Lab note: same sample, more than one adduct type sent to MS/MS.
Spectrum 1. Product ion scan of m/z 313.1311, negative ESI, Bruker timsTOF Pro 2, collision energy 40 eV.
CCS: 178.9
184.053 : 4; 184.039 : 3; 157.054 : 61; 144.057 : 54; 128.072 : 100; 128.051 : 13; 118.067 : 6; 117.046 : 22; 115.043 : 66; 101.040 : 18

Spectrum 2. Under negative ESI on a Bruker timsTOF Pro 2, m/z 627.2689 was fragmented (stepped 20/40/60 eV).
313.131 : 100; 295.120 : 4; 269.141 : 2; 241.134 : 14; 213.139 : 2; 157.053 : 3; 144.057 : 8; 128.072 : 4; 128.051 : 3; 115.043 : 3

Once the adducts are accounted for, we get 314.1384 from 313.1311 as [M-H]-; 314.1381 from 627.2689 as [2M-H]-.
Determine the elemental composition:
C16H18N4O3
Key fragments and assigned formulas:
from the [2M-H]- precursor, 313.131 C16H17N4O3-; 295.120 C16H15N4O2-; 144.057 C8H6N3-; 128.072 C6H10NO2-
Top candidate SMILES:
O=C(O)C1CCCCN1C(=O)Cn1cc(-c2ccccc2)nn1
